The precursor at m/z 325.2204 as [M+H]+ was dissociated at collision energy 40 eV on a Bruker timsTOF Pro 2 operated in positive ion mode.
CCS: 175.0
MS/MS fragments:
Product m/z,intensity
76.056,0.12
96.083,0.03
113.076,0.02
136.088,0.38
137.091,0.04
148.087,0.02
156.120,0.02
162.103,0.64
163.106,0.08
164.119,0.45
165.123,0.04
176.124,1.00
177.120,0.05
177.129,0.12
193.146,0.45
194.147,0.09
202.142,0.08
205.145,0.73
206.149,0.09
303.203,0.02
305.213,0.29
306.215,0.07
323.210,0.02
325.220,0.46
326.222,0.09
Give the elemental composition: C17H26F2N4. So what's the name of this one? 1-[(2,2-difluorocyclohexyl)methyl]-3-{5H,6H,7H-pyrrolo[2,1-c][1,2,4]triazol-3-yl}piperidine. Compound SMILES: C1CCCC(F)(F)C1CN1CCCC(c2nnc3n2CCC3)C1.
